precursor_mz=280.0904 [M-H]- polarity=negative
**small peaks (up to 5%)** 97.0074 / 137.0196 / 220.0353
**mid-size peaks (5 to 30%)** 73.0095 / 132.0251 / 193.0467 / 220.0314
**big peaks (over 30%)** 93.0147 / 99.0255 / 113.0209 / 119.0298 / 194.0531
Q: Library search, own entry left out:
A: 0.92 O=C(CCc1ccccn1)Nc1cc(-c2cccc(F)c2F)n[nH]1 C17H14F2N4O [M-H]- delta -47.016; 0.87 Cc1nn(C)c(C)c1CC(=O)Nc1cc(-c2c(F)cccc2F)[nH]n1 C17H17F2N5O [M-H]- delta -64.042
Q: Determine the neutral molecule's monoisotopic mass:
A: 281.0976
Q: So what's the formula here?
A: C13H13F2N3O2
Q: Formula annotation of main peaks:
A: 194.0531 C9H6F2N3-; 113.0209 C6H3F2-; 93.0147 C6H2F-
Q: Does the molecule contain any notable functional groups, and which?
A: amide, benzene ring, pyrazole, aryl fluoride
Q: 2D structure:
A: CCOCC(=O)Nc1cc(-c2cccc(F)c2F)n[nH]1
Q: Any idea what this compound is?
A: N-[3-(2,3-difluorophenyl)-1H-pyrazol-5-yl]-2-ethoxyacetamide
Q: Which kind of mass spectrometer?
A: Bruker timsTOF Pro 2
Q: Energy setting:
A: 60 eV
Q: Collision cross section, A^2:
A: 163.4
